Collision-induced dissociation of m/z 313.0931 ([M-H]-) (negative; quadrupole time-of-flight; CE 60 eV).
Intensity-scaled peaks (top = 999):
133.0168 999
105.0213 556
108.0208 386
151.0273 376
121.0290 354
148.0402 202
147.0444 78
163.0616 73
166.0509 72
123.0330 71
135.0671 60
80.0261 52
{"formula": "C15H14N4O4", "smiles": "COc1ccc(C(=O)NCc2nc(-c3ccco3)n[nH]2)c(O)c1"}
